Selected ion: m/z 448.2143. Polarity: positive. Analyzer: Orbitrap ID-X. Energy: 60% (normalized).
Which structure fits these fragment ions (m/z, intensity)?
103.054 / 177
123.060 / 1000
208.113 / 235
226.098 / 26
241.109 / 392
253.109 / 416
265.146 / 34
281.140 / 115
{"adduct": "[M+H]+", "formula": "C25H26FN5O2", "fragments": "281.140 C16H17N4O+, 253.109 C14H13N4O+, 241.109 C13H13N4O+, 208.113 C12H15FNO+, 123.060 C8H8F+, 103.054 C8H7+", "rdbe": "15", "smiles": "Cc1ccc(-n2cc3c(C)nn(CCCC(=O)NCCc4ccc(F)cc4)c(=O)c3n2)cc1", "name": "K-Ras-PDEdelta-IN-1"}
